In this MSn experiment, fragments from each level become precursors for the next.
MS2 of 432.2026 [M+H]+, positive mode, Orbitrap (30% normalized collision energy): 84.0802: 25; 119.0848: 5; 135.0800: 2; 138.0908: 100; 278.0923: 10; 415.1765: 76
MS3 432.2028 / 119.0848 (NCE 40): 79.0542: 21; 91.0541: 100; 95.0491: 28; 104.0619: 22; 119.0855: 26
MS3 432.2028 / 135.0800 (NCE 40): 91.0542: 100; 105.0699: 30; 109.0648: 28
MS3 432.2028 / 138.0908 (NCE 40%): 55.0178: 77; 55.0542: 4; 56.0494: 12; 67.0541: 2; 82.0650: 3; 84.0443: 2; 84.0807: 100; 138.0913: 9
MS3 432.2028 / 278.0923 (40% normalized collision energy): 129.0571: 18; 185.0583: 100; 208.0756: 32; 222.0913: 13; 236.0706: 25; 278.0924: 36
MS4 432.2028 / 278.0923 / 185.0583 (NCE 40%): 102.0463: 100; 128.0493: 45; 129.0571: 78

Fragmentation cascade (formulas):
C24H26N5O3+, minus C16H14N4O2 gives C8H12NO+
C24H26N5O3+, minus C8H14N2O gives C16H12N3O2+, minus C6H5O gives C10H7N3O+
FORMULA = C24H25N5O3
SMILES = C=CC(=O)N1CCCC(n2nc(-c3ccc(Oc4ccccc4)cc3)c(C(N)=O)c2N)C1
NAME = Btk inhibitor 2
